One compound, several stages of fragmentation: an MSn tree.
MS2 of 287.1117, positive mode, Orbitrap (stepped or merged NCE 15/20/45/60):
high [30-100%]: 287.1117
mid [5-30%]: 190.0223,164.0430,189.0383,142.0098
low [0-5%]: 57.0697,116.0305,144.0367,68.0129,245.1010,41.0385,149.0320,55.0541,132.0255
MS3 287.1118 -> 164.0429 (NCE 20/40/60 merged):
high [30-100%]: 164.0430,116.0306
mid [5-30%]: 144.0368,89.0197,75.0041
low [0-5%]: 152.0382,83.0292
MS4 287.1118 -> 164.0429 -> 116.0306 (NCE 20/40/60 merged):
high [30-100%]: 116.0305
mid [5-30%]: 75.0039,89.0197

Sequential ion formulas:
C12H14F3N4O+ -(C7H9NO)-> C5H5F3N3+ -(FHN2)-> C5H4F2N+
Adduct: [M+H]+
Formula: C12H13F3N4O
Smiles: CCC(C)C1=NN(c2ccc(C(F)(F)F)nn2)C(=O)C1
